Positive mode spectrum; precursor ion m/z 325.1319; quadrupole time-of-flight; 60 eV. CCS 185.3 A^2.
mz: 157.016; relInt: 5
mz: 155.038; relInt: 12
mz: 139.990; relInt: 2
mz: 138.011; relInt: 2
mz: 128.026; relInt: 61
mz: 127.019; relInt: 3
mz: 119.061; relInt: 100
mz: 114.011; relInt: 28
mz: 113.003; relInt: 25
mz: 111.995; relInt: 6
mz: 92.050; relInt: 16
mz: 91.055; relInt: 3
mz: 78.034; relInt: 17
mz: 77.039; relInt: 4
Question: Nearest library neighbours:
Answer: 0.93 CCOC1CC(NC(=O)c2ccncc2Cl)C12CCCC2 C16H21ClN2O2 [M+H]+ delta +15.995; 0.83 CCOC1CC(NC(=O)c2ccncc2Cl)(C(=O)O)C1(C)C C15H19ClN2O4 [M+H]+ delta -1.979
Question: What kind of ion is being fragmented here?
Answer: [M+H]+
Question: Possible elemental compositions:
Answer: C16H21ClN2O3 (+1.7 ppm), C14H18ClFN6 (-5.9 ppm), C9H15F3N8O2 (-7.4 ppm); 49 CHNOPSFCl formulas within 10 ppm
Question: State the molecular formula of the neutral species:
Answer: C16H21ClN2O3
Question: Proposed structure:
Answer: CCOC1CC(NC(=O)c2ccncc2Cl)C12CCOCC2
